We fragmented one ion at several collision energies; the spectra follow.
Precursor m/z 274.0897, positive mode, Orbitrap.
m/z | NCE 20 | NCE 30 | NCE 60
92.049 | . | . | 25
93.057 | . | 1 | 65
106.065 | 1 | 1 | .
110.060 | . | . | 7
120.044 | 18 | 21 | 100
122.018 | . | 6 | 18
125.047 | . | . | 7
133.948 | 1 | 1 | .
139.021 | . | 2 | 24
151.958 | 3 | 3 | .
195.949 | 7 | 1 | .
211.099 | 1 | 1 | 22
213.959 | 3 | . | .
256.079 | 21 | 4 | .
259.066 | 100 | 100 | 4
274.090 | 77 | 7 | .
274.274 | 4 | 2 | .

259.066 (C14H13NO2S+) dominates at low energy and 120.044 (C7H6NO+) at high energy.
{"adduct": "[M+H]+", "formula": "C15H15NO2S", "smiles": "Cc1ccc(C(=O)Cc2ccc([S+](C)[O-])cc2)cn1"}
